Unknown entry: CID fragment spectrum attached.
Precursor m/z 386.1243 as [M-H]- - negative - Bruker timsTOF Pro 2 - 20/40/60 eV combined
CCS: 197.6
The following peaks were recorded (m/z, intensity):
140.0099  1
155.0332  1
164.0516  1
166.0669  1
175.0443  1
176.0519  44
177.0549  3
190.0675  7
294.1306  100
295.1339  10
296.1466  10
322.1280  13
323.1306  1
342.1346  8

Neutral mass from [M-H]-: 386.1243 + 1.0073 = 387.1316 Da.
Accurate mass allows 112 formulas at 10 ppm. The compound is C21H22FNO3S (+2.9 ppm, 11 rings plus double bonds).
MS2 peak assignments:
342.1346 C20H21FNOS-, loss of carbon dioxide (CO2)
296.1466 C19H19FNO-, loss of C2H2O2S
294.1306 C19H17FNO-, loss of C2H4O2S
190.0675 C11H9FNO-, loss of C10H12O2S
176.0519 C10H7FNO-, loss of C11H14O2S
Compound: 1-{4-fluoro-3-[(methylsulfanyl)methyl]benzoyl}-4-phenylpiperidine-4-carboxylic acid. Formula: C21H22FNO3S. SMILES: CSCc1cc(C(=O)N2CCC(C(=O)O)(c3ccccc3)CC2)ccc1F.
